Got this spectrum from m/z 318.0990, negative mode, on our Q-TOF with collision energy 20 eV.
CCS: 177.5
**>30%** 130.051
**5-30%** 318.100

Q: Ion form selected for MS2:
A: [M-H]-
Q: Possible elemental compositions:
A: C16H17NO6 (+2.2 ppm), C10H19F2NO8 (-5.0 ppm), C8H20F2N5O2PS (+6.1 ppm), C11H23F2NO3S2 (-7.7 ppm), C13H21NO6S (-8.4 ppm); 52 CHNOPSFCl formulas within 10 ppm
Q: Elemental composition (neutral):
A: C16H17NO6
Q: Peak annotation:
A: 130.051 C5H8NO3-
Q: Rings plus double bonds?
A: 9
Q: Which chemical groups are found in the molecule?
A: carboxylic acid; amide; methoxy; benzene ring; morpholine; furan
Q: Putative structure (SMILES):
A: C1C(C(=O)O)OCCN1C(=O)Cc1coc2cc(OC)ccc12
